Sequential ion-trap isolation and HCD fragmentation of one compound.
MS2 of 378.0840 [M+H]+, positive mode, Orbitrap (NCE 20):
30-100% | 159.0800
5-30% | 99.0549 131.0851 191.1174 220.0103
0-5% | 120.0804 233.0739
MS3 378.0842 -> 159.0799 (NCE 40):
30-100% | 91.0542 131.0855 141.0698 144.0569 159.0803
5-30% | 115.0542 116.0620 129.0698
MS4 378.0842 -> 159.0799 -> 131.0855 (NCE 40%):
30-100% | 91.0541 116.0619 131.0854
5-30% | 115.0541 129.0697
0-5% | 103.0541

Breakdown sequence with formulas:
C18H18ClFN3OS+ -(C7H7ClFN3S)-> C11H11O+ -(CO)-> C10H11+
Question: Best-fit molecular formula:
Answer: C18H17ClFN3OS
Question: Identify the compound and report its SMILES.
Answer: Fc1ccc(NC(=S)NNC(=O)C2CC2c2ccc(C)cc2)cc1Cl
